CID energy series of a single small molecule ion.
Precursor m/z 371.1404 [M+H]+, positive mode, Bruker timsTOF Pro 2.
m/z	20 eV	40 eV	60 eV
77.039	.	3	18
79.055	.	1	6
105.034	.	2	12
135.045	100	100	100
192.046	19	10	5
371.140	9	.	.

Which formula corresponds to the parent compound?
C20H19FN2O4
Can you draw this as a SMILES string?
c12cc(CN(CC)C(=O)c3cc4c(cc3F)NC(=O)CC4)ccc1OCO2
Exam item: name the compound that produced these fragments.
N-[(1,3-dioxaindan-5-yl)methyl]-N-ethyl-7-fluoro-2-oxo-1,2,3,4-tetrahydroquinoline-6-carboxamide
